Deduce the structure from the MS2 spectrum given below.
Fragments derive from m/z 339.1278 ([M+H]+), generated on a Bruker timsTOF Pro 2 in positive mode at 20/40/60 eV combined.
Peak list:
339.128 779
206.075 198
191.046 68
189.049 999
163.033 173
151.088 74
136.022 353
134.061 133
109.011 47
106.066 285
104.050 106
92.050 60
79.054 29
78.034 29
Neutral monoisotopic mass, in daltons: 338.1201
Which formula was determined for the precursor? C18H19N4OS+
Neutral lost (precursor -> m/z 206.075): C8H7NO
Composition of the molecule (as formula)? C18H18N4OS
Compound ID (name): 3-(pyridin-3-yl)-N-{1-[4-(pyridin-4-yl)-1,3-thiazol-2-yl]ethyl}propanamide
Structure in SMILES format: CC(NC(=O)CCc1cccnc1)c1nc(-c2ccncc2)cs1
